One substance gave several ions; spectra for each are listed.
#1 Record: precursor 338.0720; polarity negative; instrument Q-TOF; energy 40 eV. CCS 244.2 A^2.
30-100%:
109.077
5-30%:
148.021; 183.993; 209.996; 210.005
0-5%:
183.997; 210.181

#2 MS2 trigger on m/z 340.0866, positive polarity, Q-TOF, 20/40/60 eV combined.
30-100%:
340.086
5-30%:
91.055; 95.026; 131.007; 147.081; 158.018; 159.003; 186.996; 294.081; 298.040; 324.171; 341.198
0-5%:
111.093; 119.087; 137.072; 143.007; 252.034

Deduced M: 339.0793 from 338.0720 as [M-H]-, 339.0793 from 340.0866 as [M+H]+.
1. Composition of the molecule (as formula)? C15H15ClFN3O3
2. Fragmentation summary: from the [M+H]+ precursor, 298.040 C12H10ClFN3O3+; 186.996 C8H5ClFO2+; 159.003 C7H5ClFO+; 158.018 C7H6ClFN+; 131.007 C6H5ClF+
3. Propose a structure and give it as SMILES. CCCn1cc(C(=O)NC(C(=O)O)c2ccc(Cl)c(F)c2)cn1
4. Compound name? 2-(4-chloro-3-fluorophenyl)-2-[(1-propyl-1H-pyrazol-4-yl)formamido]acetic acid
